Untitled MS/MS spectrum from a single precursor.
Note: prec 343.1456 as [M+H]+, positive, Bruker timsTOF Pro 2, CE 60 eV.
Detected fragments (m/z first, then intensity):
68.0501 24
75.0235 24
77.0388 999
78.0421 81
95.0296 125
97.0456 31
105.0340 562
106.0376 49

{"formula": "C19H19FN2O3", "smiles": "O=C(COc1ccc(F)cc1)N1CCN(C(=O)c2ccccc2)CC1"}
